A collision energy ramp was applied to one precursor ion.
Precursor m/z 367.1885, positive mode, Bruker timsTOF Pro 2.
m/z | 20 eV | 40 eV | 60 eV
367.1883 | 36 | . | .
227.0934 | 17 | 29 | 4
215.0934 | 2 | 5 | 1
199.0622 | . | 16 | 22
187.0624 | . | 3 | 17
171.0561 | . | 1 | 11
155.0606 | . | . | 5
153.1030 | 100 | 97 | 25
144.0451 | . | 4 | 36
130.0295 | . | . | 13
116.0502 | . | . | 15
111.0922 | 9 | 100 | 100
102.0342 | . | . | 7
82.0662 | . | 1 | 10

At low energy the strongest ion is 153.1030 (C8H13N2O+), but at high energy 111.0922 (C6H11N2+) outgrows it.
ADDUCT	[M+H]+
FRAGMENTS	227.0934 C12H11N4O+; 199.0622 C10H7N4O+; 187.0624 C9H7N4O+; 153.1030 C8H13N2O+; 111.0922 C6H11N2+; 82.0662 C5H8N+
FORMULA	C19H22N6O2
SMILES	c1(=O)c2ccccc2n2c(CN3C4CCC3CC(=O)NC4)nnc2n1CC
NAME	9-({4-ethyl-5-oxo-4H,5H-[1,2,4]triazolo[4,3-a]quinazolin-1-yl}methyl)-3,9-diazabicyclo[4.2.1]nonan-4-one
